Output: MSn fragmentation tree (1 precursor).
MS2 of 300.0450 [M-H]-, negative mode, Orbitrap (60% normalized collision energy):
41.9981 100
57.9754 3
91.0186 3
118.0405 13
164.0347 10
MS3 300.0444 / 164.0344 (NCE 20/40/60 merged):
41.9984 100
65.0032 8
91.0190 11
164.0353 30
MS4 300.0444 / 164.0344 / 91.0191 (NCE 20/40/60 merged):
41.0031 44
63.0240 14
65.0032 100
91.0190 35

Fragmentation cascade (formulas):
C14H10N3O3S-, minus C6H4N2S gives C8H6NO3-, minus C2H3NO2 gives C6H3O-
Formula	C14H11N3O3S
Smiles	c12ccc(C(=O)NC(=S)Nc3cccnc3)cc1OCO2
